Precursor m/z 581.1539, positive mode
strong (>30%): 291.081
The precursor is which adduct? [2M+H]+
Mass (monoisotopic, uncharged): 290.0725
Formula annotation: C14H14N2O3S
Anyone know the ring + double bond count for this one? 9
Instrument: Bruker timsTOF Pro 2
Energy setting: 40 eV
Collision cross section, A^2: 224.6
